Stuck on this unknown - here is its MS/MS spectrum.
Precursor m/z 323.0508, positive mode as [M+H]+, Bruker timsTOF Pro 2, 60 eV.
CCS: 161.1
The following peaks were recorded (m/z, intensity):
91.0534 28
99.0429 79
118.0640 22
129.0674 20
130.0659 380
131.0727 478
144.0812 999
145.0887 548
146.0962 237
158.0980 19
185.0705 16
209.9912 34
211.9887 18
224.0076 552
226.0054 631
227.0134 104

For [M+H]+ the neutral molecule weighs 323.0508 - 1.0073 = 322.0435.
Allowing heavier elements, C13H15BrN4O fits at +1.9 ppm (RDBE 8).
Assigned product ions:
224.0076 C10H11BrN+, loss of C3H5N3O
209.9912 C9H9BrN+, loss of C4H7N3O
146.0962 C10H12N+, loss of C3H4BrN3O
145.0887 C10H11N+, loss of C3H5BrN3O
144.0812 C10H10N+, loss of C3H6BrN3O
99.0429 C3H5N3O+, loss of C10H11BrN
Substructure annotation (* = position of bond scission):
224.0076 *N1CCCc2cc(C)c(Br)cc21
209.9912 *c1cc2c(cc1Br)N(*)CCC2
146.0962 *c1cc2c(cc1C)CCCN2*
145.0887 *c1cc2c(cc1C)CCCN2*
Assigned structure Cc1cc2c(cc1Br)N(Cc1nc(=O)[nH][nH]1)CCC2; molecular formula C13H15BrN4O.
